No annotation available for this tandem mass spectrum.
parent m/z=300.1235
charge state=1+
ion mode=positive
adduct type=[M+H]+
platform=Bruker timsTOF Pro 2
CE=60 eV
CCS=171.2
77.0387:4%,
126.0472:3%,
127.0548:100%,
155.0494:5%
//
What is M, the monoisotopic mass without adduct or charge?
299.1158
Formula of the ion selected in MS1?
C17H18NO4+
Top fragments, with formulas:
155.0494 C11H7O+; 127.0548 C10H7+; 77.0387 C6H5+
m/z 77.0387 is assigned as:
C6H5+
Which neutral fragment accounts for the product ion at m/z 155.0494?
C6H11NO3
Substructure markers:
77.0387 = phenyl
Molecular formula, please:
C17H17NO4
What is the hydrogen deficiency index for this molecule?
10
Functional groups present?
carboxylic acid, amide, alcohol, benzene ring, piperidine
Canonical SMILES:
C(=O)(c1ccc2ccccc2c1)N1CCC(O)(C(=O)O)CC1
